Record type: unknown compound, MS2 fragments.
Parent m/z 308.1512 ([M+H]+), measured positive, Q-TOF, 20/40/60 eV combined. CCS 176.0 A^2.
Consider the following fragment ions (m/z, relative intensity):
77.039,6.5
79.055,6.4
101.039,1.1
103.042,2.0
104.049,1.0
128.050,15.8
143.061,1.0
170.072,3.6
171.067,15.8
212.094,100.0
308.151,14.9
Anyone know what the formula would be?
C17H17N5O
Tentative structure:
c1cccc(-c2cc(NC3C=CC(CO)C3)n3ncnc3n2)c1
